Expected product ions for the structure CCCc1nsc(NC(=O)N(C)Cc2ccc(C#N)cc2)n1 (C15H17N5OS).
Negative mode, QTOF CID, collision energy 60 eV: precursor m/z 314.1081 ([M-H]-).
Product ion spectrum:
198.058; 0.150 "C7H10N4OS-" / 198.051; 0.210 / 175.035; 0.047 / 155.048; 0.722 / 129.048; 0.059 "C5H9N2S-" / 128.039; 1.000 "C8H4N2-" / 117.046; 0.065 / 102.035; 0.907 "C7H4N-"
